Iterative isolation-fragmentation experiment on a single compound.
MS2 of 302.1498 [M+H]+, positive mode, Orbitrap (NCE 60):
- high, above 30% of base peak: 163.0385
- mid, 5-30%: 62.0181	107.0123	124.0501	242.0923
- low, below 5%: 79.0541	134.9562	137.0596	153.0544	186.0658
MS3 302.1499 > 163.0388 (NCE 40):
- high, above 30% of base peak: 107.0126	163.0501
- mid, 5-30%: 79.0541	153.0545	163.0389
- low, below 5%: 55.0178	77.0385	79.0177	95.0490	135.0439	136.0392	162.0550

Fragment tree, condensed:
C16H20N3O3+ -(C7H13N3)-> C9H7O3+
Assigned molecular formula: C16H19N3O3. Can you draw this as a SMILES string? O=C(Nc1cc(C)nn1C(C)C)c1ccc2c(c1)OCCO2.
